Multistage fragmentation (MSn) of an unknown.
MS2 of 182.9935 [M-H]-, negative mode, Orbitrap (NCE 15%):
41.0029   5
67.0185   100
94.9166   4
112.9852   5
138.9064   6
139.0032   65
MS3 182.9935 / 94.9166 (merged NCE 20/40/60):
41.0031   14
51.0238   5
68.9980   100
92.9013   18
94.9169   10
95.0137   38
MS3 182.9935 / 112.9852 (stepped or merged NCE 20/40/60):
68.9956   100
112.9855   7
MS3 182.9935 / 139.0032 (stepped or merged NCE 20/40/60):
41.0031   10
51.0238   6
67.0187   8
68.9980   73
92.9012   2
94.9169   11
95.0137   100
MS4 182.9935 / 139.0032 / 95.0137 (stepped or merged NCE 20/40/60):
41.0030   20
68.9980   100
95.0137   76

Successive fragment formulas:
C7H3O6-, minus CO2 gives C6H3O4-, minus CO2 gives C5H3O2-
FORMULA	C7H4O6
CLASS	Pyranones and derivatives
SMILES	O=C(O)c1cc(=O)cc(C(=O)O)o1
NAME	Chelidonic acid
